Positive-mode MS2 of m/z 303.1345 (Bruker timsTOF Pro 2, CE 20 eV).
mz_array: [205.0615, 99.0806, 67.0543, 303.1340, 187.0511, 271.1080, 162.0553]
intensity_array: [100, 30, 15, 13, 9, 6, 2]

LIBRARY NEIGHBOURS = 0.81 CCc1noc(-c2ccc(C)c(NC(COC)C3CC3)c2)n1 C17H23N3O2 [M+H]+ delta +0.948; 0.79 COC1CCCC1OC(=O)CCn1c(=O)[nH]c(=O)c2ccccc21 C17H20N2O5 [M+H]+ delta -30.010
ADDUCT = [M+H]+
NEUTRAL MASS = 302.1267
CANDIDATE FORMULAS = C11H21F3N2O2S (-1.2 ppm), C16H18N2O4 (+1.9 ppm), C16H21ClF2O (+7.7 ppm), C7H17F3N8S (+7.7 ppm), C15H21F2O2P (+8.3 ppm); 41 CHNOPSFCl formulas within 10 ppm
FORMULA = C16H18N2O4
SMILES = c1cc(C(=O)OC2CCCC2OC)cc(-c2nnc(C)o2)c1
